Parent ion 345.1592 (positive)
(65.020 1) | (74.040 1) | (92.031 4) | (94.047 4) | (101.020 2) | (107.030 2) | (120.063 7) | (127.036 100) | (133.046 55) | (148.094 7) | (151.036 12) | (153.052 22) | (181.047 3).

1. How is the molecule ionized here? [M+H]+
2. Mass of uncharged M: 344.1512
3. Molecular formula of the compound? C17H20F4N2O
4. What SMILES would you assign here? O=C(NC1CCN(CC(F)F)CC1)C1CC1c1c(F)cccc1F
5. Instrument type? Bruker timsTOF Pro 2
6. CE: 60 eV
7. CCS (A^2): 178.3
